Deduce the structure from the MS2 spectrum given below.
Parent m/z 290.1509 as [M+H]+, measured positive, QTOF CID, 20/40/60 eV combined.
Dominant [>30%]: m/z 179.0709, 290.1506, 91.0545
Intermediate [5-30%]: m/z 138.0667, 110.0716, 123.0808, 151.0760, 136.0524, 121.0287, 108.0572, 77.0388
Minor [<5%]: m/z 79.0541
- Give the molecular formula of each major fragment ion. 179.0709 C10H11O3+; 138.0667 C6H8N3O+; 91.0545 C7H7+
- Interpret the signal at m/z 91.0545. C7H7+
- Lost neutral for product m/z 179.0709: C5H9N3
- What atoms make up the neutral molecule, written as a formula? C15H19N3O3
- Assigned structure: COc1cc(C(=O)N(C)c2cnn(C)c2)cc(OC)c1C
